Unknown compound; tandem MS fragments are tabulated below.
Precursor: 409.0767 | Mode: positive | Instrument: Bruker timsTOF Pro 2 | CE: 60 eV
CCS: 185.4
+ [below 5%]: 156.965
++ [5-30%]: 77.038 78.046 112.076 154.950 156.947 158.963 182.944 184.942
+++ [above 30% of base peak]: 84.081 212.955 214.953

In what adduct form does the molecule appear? [M+H]+
Molecular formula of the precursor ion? C18H22BrN2O4+
Write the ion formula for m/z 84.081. C5H10N+
Determine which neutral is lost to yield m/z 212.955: C10H16N2O2
MolecularFormula: C18H21BrN2O4
Canonical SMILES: O=C(NCc1cc(Br)c2c(c1)OCO2)C1CCCN(C(=O)C2CC2)C1
